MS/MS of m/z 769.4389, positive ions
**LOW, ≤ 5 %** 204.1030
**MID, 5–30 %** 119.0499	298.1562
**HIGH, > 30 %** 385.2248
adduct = [2M+H]+
neutral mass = 384.2161
formula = C21H28N4O3
rdbe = 10
smiles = Cn1cc(C2CN(C(=O)c3cccc(CN4CCOCC4)c3)CC2CO)cn1
instrument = Bruker timsTOF Pro 2
collision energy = 20/40/60 eV combined
ccs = 275.9
